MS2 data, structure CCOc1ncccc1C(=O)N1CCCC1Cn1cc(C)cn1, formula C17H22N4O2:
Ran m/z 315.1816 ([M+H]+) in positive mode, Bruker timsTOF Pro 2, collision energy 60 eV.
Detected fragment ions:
Peak m/z | rel. int. [%] | Ion
--- | --- | ---
205.098 | 4 | C11H13N2O2+
150.056 | 11 | C8H8NO2+
122.024 | 100 | C6H4NO2+
108.045 | 5 | C6H6NO+
94.029 | 60 | C5H4NO+
84.081 | 13 | C5H10N+
78.034 | 4 | C5H4N+
66.034 | 6 | C4H4N+
CCS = 174.2
